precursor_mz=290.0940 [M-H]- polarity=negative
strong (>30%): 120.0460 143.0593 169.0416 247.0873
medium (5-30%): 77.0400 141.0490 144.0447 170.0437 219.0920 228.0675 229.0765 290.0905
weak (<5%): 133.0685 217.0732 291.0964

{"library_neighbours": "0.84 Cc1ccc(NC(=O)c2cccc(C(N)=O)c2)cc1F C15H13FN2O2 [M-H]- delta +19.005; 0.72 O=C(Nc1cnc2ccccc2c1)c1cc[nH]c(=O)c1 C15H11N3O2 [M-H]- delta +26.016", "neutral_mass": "291.1008", "formula": "C17H13N3O2", "precursor_ion": "C17H12N3O2-", "fragments": "247.0873 C16H11N2O-, 169.0416 C10H5N2O-, 120.0460 C7H6NO-", "smiles": "NC(=O)c1cccc(C(=O)Nc2cccc3ncccc23)c1", "instrument": "Bruker timsTOF Pro 2", "collision_energy": "40 eV", "ccs": "169.8"}
